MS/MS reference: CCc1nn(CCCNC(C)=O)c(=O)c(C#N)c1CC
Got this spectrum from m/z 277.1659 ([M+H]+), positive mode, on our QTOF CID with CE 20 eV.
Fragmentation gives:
mzs: [100.0761, 218.1297, 223.1450, 235.1561, 277.1670]
intensities: [52, 100, 3, 38, 7]
ann: ["C5H10NO+", "C12H16N3O+", null, "C12H19N4O+", "C14H21N4O2+"]
CCS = 169.1
